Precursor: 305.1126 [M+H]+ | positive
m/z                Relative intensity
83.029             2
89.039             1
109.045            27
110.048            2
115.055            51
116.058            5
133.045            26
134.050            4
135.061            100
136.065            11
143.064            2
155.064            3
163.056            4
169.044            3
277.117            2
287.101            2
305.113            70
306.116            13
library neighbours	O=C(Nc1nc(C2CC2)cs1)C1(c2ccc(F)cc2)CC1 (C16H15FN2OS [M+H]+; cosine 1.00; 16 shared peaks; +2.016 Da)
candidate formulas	C16H17FN2OS (+2.5 ppm), C15H19ClF2O2 (+3.8 ppm), C8H13F5N6O (-5.8 ppm); 49 CHNOPSFCl formulas within 10 ppm
formula	C16H17FN2OS
fragments	135.061 C9H8F+, 115.055 C9H7+, 109.045 C7H6F+
diagnostic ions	109.045 = fluorobenzyl
groups	amide, benzene ring, thiazole, aryl fluoride
smiles	C(C)(C)c1csc(NC(=O)C2(c3ccc(F)cc3)CC2)n1
instrument	Bruker timsTOF Pro 2
collision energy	20/40/60 eV combined
ccs	171.5
